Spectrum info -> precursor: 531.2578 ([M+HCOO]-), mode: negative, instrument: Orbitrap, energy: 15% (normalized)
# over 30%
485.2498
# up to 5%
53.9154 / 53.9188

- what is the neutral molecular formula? C24H34N6O5
- Groups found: amide; guanidine; benzene ring
- What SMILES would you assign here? CC(=O)NC(CC(C)C)C(=O)NC(CCCN=C(N)N)C(=O)Nc1ccc2c(C)cc(=O)oc2c1
- Compound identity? Ac-Leu-Arg-AMC
